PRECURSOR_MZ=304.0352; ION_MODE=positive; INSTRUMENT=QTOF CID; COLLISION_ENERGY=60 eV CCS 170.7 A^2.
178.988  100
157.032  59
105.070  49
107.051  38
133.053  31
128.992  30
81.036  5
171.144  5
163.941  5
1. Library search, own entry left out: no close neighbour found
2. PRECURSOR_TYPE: [M+H-H2O]+
3. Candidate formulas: C8H8F5N3O5 (+0.2 ppm), C9H12F4NO5P (-1.4 ppm), C13H11ClF3NO3 (+1.7 ppm), C7H12ClF3N5O2P (+4.9 ppm), C10H5F2N9S (+8.8 ppm); 83 CHNOPSFCl formulas within 10 ppm
4. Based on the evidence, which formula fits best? C13H11ClF3NO3
5. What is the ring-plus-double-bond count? 7
6. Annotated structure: O=C(NC1CC(C(=O)O)C1)c1cc(Cl)cc(C(F)(F)F)c1
